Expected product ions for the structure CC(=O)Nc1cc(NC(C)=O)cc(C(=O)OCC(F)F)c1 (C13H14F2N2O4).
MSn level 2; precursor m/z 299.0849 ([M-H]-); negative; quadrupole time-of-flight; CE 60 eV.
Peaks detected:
- high, 30-100%: 105.0456 106.0538 132.0328 132.0456 [C8H6NO-] 133.0406 148.0640 [C8H8N2O-]
- mid, 5-30%: 82.0299 89.0261 147.0563 [C8H7N2O-] 175.0512 [C9H7N2O2-]
- low, 0-5%: 64.0198 174.0431 [C9H6N2O2-] 175.0579 190.0733 [C10H10N2O2-]
Collision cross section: 171.0
